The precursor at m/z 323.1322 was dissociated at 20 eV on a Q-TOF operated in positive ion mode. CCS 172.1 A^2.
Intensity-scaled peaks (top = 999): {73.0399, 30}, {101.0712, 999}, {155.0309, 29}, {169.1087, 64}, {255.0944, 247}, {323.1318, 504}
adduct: [M+H]+
formula: C15H16F2N4O2
smiles: c1c(F)cc2c(c1F)C(NC(=O)NCCCn1ccnc1)CO2
name: 3-(4,6-difluoro-2,3-dihydro-1-benzofuran-3-yl)-1-[3-(1H-imidazol-1-yl)propyl]urea
